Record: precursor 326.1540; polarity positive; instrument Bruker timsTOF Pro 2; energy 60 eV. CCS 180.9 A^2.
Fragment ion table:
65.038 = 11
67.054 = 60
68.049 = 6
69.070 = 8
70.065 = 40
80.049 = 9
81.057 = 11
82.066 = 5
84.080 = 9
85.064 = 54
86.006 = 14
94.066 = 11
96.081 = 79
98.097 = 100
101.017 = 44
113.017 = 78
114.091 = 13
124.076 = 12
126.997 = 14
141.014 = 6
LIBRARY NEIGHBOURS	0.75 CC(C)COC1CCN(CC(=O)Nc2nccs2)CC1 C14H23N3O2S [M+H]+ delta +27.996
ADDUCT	[M+H]+
FORMULA	C15H23N3O3S
SMILES	O=C(CN1CCC(OCC2CCCO2)CC1)Nc1nccs1
NAME	2-{4-[(oxolan-2-yl)methoxy]piperidin-1-yl}-N-(1,3-thiazol-2-yl)acetamide
